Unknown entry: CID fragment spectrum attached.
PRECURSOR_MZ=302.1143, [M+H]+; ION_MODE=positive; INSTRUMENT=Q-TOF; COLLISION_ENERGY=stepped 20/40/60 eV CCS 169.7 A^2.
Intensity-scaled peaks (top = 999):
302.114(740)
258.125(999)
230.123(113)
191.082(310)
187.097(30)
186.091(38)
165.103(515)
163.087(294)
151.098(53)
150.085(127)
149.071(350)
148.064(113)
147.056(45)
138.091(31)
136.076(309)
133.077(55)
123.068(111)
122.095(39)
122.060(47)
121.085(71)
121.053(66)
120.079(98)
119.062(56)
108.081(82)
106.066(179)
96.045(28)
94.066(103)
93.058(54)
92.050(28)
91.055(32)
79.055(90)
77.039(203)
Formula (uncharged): C15H15N3O4
What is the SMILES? COc1c(C)cnc(Cn2nc(-c3ccco3)oc2=O)c1C
Name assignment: 5-(furan-2-yl)-3-[(4-methoxy-3,5-dimethylpyridin-2-yl)methyl]-2,3-dihydro-1,3,4-oxadiazol-2-one
